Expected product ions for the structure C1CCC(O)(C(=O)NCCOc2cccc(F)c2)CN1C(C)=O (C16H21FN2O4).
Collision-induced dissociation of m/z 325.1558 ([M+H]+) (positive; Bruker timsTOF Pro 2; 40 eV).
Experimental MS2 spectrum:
283.1447  17.9 C14H20FN2O3+ | 254.1193  12.7 C13H17FNO3+ | 195.1135  3.3 | 182.0612  4.0 C9H9FNO2+ | 156.0829  28.2 C8H11FNO+ | 153.1028  11.2 C8H13N2O+ | 142.0868  8.9 C7H12NO2+ | 139.0560  6.1 C8H8FO+ | 126.0929  5.0 C7H12NO+ | 110.0607  41.6 | 100.0763  100.0 C5H10NO+ | 98.0602  2.8 C5H8NO+ | 84.0811  53.7 C5H10N+
Collision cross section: 170.8
